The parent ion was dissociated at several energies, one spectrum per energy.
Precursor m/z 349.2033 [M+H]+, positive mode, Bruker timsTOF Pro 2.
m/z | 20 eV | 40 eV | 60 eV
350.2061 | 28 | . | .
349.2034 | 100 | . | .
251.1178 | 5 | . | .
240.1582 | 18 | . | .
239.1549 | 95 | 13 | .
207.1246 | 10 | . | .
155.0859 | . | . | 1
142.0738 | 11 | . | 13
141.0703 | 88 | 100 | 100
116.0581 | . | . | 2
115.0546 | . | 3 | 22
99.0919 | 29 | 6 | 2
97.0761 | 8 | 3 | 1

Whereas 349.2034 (C21H25N4O+) is the most intense fragment under gentle conditions, 141.0703 (C11H9+) prevails under harsh ones.
Q: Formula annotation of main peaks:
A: 239.1549 C16H19N2+; 141.0703 C11H9+; 99.0919 C5H11N2+
Q: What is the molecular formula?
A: C21H24N4O
Q: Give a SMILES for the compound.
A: c1ccc2c(CN3CCN(Cc4nnc(C5CC5)o4)CC3)cccc2c1
